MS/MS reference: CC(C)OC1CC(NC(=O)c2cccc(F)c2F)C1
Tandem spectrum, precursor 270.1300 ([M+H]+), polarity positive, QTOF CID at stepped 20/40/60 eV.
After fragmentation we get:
abundant (>30%):
141.015 [C7H3F2O+]
less abundant (5-30%):
113.020 [C6H3F2+]	210.073 [C11H10F2NO+]	228.084 [C11H12F2NO2+]
CCS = 158.7
